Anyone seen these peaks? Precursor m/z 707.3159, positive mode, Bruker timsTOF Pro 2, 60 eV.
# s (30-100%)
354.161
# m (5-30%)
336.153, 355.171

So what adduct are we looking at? [2M+H]+. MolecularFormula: C20H20FN3O2. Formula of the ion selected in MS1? C40H41F2N6O4+. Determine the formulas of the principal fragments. 354.161 C20H21FN3O2+.
